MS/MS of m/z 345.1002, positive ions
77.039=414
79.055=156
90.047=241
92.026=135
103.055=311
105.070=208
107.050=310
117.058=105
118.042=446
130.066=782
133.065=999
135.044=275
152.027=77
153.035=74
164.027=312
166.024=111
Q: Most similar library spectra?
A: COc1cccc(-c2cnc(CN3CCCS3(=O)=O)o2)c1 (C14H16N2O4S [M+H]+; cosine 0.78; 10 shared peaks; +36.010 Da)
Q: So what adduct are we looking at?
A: [M+H]+
Q: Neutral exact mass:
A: 344.0928
Q: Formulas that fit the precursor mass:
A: C18H17ClN2O3 (+0.4 ppm), C10H18ClF5N2O3 (+0.9 ppm), C12H21FO8S (-3.5 ppm); 91 CHNOPSFCl formulas within 10 ppm
Q: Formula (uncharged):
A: C18H17ClN2O3
Q: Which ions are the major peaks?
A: 152.027 C8H7ClN+, 130.066 C9H8N+, 117.058 C8H7N+, 107.050 C7H7O+, 90.047 C7H6+, 79.055 C6H7+, 77.039 C6H5+
Q: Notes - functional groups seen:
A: alcohol, methoxy, aniline nitrogen, benzene ring, aryl chloride
Q: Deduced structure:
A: COc1cccc(-c2cnc(CNc3cc(CO)ccc3Cl)o2)c1
Q: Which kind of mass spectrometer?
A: Bruker timsTOF Pro 2
Q: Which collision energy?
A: 60 eV
Q: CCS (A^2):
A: 184.2
